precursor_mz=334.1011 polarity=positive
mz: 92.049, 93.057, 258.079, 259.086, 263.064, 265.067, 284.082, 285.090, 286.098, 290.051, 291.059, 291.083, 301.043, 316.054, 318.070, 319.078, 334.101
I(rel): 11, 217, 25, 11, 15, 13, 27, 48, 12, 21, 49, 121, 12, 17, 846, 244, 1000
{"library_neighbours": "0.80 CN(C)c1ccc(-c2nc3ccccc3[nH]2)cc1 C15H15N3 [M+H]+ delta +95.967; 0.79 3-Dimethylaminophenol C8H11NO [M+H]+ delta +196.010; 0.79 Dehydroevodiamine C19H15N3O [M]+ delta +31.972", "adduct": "[M+H]+", "formula": "C19H15N3OS", "fragments": "319.078 C18H13N3OS+, 318.070 C18H12N3OS+, 93.057 C6H7N+", "rdbe": "14", "smiles": "COc1ccccc1-c1ccc(C#N)c(SCc2ccncc2)n1", "name": "6-(2-methoxyphenyl)-2-[(4-pyridinylmethyl)sulfanyl]nicotinonitrile", "instrument": "Orbitrap ID-X, MSn scans merged into one pseudo-MS2", "collision_energy": "NCE 20/40/45/60 merged"}
